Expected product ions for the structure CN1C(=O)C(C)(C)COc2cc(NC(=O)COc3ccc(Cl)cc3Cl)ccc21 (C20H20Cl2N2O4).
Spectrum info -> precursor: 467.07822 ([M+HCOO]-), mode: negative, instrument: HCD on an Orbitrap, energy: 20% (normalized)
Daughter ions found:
dominant (over 30%): 160.95575 [C6H3Cl2O-]; 421.07166 [C20H19Cl2N2O4-]
intermediate (5 to 30%): 200.95041 [C8H3Cl2O2-]
minor (up to 5%): 363.06635 [C18H17Cl2N2O2-]
